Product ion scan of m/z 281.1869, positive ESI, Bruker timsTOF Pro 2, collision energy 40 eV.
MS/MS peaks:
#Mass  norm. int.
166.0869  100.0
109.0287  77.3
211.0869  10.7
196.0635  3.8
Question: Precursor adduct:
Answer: [M+H]+
Question: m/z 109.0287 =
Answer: C6H5O2+
Question: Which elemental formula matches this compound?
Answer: C15H24N2O3
Question: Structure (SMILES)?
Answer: Cc1occc1C(=O)N(C)CCN1CC(C)OC(C)C1
